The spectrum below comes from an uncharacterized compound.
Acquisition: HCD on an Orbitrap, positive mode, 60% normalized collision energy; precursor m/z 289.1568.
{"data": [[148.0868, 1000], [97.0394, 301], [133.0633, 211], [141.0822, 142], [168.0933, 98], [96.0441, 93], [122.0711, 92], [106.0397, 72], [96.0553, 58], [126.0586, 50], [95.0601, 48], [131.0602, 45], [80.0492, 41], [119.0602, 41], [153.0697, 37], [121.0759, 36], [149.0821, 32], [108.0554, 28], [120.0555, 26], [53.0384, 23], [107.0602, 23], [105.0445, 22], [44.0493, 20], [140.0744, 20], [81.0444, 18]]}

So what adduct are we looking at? [M+H]+
Identify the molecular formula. C14H17FN6
Structure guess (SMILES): CCc1ncnc(N2CCN(c3ncccn3)CC2)c1F
So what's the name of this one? 4-ethyl-5-fluoro-6-[4-(pyrimidin-2-yl)piperazin-1-yl]pyrimidine
